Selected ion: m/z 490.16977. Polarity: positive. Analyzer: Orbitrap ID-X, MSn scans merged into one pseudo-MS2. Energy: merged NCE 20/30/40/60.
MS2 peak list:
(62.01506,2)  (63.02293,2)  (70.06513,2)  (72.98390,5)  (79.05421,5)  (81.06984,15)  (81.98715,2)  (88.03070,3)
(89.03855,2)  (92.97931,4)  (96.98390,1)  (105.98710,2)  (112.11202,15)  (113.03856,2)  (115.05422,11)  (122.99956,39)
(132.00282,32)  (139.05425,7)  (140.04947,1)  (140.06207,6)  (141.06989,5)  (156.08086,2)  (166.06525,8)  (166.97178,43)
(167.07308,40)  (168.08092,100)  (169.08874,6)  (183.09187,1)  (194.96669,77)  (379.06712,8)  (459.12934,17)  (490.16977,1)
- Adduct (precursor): [M+H]+
- Molecular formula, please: C28H28ClN3OS
- Assign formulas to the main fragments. 194.96669 C9H4ClOS+, 168.08092 C12H10N+, 166.97178 C8H4ClS+
- What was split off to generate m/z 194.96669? C19H25N3
- Suggested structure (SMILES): CNC1CCC(N(Cc2cccc(-c3ccncc3)c2)C(=O)c2sc3ccccc3c2Cl)CC1
